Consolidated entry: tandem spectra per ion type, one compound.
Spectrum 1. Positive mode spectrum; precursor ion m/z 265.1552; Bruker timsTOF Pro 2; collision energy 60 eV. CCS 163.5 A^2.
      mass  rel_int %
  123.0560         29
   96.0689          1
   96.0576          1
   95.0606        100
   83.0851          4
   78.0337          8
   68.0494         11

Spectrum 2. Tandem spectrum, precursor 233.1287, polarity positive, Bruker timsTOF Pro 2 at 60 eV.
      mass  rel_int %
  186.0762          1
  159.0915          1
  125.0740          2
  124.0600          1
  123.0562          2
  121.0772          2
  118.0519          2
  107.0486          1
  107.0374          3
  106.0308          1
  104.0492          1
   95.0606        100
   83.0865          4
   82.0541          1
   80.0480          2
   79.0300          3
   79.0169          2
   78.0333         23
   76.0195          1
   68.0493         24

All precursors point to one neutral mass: 264.1479 from 265.1552 as [M+H]+, 264.1476 from 233.1287 as [M+H-CH3OH]+.
Suggest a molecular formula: C14H20N2O3. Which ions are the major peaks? from the [M+H-CH3OH]+ precursor, 95.0606 C5H7N2+; 83.0865 C6H11+; 78.0333 C5H4N+; 68.0493 C4H6N+. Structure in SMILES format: COC(=O)c1[nH]c(C)cc1NC(=O)CC1CCCC1.
